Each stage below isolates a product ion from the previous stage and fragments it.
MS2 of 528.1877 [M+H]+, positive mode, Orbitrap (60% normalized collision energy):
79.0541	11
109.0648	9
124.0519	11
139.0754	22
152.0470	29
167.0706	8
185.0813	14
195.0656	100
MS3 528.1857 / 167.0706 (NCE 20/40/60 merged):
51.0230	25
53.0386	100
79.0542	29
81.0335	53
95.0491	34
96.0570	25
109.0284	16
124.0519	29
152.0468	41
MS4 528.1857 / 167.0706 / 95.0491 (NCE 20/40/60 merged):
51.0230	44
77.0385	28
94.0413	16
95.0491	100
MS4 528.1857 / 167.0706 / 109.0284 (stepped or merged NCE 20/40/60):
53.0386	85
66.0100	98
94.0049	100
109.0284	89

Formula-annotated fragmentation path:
C27H30NO10+, minus C18H19NO7 gives C9H11O3+, minus C3H6O gives C6H5O2+
formula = C27H29NO10
smiles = COc1cc(C(=O)OCc2cccc(COC(=O)c3cc(OC)c(OC)c(OC)c3)n2)cc(OC)c1OC
name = Pirozadil
